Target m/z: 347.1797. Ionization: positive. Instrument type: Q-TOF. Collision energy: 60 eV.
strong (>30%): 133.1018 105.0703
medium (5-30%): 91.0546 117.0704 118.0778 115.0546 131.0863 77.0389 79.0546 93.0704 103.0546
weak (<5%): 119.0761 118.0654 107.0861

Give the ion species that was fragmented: [M+H]+. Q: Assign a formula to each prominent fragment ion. 133.1018 C10H13+; 131.0863 C10H11+; 118.0778 C9H10+; 117.0704 C9H9+; 115.0546 C9H7+; 105.0703 C8H9+; 91.0546 C7H7+; 77.0389 C6H5+. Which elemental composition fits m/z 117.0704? C9H9+. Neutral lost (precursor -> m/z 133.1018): C9H14N2O2S. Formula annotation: C19H26N2O2S. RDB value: 8. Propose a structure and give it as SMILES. Cc1cc(C)c(CNC(C)c2cccc(NS(C)(=O)=O)c2)cc1C. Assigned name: N-[3-(1-{[(2,4,5-trimethylphenyl)methyl]amino}ethyl)phenyl]methanesulfonamide.
